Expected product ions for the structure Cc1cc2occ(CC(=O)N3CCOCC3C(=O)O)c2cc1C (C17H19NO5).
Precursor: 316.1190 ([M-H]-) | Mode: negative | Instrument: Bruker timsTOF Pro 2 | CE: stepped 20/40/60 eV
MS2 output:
129.0715 5 C10H9-
130.0514 100 C5H8NO3-
157.0665 14 C11H9O-
159.0815 9 C11H11O-
185.0615 26 C12H9O2-
203.0722 51
272.1299 9 C16H18NO3-
316.1209 9 C17H18NO5-
